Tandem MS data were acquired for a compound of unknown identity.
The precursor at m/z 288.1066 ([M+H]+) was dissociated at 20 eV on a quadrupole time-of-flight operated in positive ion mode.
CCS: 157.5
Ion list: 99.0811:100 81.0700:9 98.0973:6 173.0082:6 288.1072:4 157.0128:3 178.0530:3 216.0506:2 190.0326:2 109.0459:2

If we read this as [M+H]+, the neutral should be 288.1066 - 1.0073 = 287.0993 Da.
Mass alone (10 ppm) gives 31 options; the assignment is C13H18FNO3S, error +0.6 ppm, RDBE 5.
Reading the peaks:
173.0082 C7H6FO2S+, loss of C6H13NO
157.0128 C7H6FOS+, loss of C6H13NO2
99.0811 C6H11O+, loss of C7H8FNO2S
98.0973 C6H12N+, loss of C7H7FO3S
81.0700 C6H9+, loss of C7H10FNO3S
The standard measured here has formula C13H18FNO3S and structure c1c(F)ccc(S(=O)(=O)NC(C)C2CCCO2)c1C.
